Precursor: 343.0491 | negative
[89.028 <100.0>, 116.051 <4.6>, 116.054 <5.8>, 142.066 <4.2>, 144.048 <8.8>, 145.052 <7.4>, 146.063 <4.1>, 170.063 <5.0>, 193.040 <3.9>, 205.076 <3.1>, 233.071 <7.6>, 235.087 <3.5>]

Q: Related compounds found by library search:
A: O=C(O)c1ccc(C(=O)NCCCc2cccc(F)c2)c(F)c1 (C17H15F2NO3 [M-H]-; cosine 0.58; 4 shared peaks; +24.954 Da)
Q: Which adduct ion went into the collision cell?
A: [M-H]-
Q: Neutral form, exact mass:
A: 344.0564
Q: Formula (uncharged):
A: C17H13ClN2O4
Q: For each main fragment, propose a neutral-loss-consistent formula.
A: 233.071 C15H9N2O-; 116.051 C8H6N-; 89.028 C6H3N-
Q: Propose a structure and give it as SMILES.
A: O=C1CCc2cc(C(=O)Nc3cc(Cl)cc(C(=O)O)c3)ccc2N1
Q: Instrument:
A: Bruker timsTOF Pro 2
Q: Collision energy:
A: 60 eV
Q: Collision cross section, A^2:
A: 183.9
